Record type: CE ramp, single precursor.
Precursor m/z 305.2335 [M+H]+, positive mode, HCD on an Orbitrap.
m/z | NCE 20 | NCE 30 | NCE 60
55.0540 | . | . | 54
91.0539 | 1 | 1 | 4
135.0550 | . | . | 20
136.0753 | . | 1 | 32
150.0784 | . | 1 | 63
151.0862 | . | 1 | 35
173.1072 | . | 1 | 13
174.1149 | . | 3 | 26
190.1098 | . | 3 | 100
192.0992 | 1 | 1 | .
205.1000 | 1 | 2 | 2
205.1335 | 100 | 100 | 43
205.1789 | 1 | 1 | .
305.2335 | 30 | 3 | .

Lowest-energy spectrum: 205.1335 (C12H17N2O+) on top. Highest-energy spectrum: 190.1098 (C11H14N2O+) on top.
What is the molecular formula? C17H28N4O. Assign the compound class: Phenylpiperidines. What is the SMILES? COc1cc(N2CCC(N3CCN(C)CC3)CC2)ccc1N.
